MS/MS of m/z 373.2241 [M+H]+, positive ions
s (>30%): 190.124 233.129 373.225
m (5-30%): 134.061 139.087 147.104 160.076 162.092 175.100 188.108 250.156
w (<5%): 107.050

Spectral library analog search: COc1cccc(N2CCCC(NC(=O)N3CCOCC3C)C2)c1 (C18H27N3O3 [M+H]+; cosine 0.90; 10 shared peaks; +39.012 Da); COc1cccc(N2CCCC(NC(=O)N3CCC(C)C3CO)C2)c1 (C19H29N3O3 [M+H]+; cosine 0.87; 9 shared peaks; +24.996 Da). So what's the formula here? C20H28N4O3. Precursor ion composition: C20H29N4O3+. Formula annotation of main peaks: 233.129 C13H17N2O2+; 190.124 C12H16NO+; 175.100 C9H11N4+; 162.092 C10H12NO+; 134.061 C8H8NO+. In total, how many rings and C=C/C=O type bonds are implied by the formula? 9. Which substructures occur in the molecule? lactam, methoxy, aniline nitrogen, urea, benzene ring, piperidine, piperazine. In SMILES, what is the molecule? C(=O)(NC1CCCN(c2cccc(OC)c2)C1)N1CCN(C2CC2)C(=O)C1. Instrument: Bruker timsTOF Pro 2. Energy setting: 20/40/60 eV combined. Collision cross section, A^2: 198.7.
